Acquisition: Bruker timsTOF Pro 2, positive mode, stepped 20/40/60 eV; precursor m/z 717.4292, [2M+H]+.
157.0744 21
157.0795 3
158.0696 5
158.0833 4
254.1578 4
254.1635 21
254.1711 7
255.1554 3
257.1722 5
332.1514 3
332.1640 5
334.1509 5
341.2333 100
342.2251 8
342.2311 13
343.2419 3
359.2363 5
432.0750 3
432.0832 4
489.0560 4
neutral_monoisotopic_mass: 358.2117
Predicted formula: C18H26N6O2
Report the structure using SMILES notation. Cn1ncc2c(NC3CCCN(CCN4CCOCC4)C3=O)ccnc21
